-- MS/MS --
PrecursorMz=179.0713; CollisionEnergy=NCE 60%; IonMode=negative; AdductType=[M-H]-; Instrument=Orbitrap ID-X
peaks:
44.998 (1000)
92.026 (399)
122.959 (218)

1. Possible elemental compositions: C10H12O3 (-0.4 ppm), C8H14F2S (+0.8 ppm), C5H13ClN4O (+4.4 ppm)
2. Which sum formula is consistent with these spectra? C10H12O3
3. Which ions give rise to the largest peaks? 92.026 C6H4O-, 44.998 CHO2-
4. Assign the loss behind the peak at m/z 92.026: C4H7O2
5. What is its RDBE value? 5
6. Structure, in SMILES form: CCCOC(=O)c1ccc(O)cc1
7. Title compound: Propylparaben
